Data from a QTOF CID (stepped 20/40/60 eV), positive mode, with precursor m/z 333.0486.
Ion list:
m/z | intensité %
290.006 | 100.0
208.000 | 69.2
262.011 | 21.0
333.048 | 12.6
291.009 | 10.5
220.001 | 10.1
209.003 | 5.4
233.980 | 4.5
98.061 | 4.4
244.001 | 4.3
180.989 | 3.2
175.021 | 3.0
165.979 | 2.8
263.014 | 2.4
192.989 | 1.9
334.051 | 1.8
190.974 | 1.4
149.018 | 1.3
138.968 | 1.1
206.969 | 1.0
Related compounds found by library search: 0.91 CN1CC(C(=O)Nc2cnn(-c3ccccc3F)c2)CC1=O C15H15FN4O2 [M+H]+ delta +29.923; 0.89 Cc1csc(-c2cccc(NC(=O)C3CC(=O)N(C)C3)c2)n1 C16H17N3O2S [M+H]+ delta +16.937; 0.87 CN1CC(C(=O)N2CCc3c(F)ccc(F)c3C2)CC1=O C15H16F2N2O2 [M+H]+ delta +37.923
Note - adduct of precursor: [M+H]+
Which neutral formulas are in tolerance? C8H10Cl2N10O (-0.9 ppm), C14H12N4O2S2 (+3.5 ppm), C11H10F2N4O4S (+6.8 ppm), C17H14FO2PS (-6.9 ppm); 111 CHNOPSFCl formulas within 10 ppm
Write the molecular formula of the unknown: C14H12N4O2S2
Identify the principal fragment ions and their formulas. 290.006 C12H8N3O2S2+, 262.011 C11H8N3OS2+, 233.980 C9H4N3OS2+, 220.001 C9H6N3S2+, 208.000 C8H6N3S2+
Enter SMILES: CN1CC(C(=O)Nc2nc3ccc4scnc4c3s2)CC1=O
